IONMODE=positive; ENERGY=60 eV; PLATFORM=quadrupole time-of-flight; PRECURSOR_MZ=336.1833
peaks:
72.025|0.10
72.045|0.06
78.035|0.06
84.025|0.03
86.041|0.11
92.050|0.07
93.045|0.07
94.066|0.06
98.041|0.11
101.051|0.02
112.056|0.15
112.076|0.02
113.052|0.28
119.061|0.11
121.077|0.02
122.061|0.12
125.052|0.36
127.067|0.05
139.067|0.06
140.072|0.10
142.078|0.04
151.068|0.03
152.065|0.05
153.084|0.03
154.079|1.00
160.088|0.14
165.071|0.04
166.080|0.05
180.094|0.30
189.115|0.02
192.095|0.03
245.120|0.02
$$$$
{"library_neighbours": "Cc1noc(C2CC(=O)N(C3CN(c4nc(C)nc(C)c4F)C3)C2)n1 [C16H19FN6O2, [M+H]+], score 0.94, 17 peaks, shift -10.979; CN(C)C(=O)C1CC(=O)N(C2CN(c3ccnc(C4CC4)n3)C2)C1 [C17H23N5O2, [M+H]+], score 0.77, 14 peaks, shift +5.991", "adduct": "[M+H]+", "neutral_mass": "335.1758", "formula": "C16H22FN5O2", "fragments": "180.094 C9H11FN3+, 154.079 C7H9FN3+, 140.072 C7H10NO2+, 139.067 C7H8FN2+, 127.067 C6H8FN2+, 125.052 C6H6FN2+, 113.052 C5H6FN2+, 72.045 C3H6NO+", "name": "1-[1-(5-fluoro-2,6-dimethylpyrimidin-4-yl)azetidin-3-yl]-N,N-dimethyl-5-oxopyrrolidine-3-carboxamide", "smiles": "N(C)(C)C(=O)C1CC(=O)N(C2CN(c3nc(C)nc(C)c3F)C2)C1"}
